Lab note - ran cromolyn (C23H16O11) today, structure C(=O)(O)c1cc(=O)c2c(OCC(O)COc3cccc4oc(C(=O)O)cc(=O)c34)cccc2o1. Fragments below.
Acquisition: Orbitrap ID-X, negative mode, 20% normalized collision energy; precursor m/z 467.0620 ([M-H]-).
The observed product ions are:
mz,Abund,ion
109.0288,4,
161.0234,5,C9H5O3-
187.0390,10,C11H7O3-
305.0442,9,
322.0470,4,
335.0912,4,C20H15O5-
361.0704,5,C21H13O6-
379.0809,100,C21H15O7-
